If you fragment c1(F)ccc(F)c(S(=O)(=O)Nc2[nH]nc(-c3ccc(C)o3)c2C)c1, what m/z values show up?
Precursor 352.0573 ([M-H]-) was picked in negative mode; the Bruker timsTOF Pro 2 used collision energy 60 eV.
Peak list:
73.009:113, 93.015:1000, 113.021:874, 134.072:24
Ion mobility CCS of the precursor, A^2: 178.4
